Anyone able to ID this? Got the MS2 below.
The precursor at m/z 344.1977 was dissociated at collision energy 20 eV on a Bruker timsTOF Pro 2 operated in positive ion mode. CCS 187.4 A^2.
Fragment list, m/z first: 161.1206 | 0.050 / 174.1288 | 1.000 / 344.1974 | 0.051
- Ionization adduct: [M+H]+
- Identify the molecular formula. C19H25N3O3
- SMILES: COC1(c2nnc(CN3CCCc4ccc(C)c(C)c43)o2)CCOC1
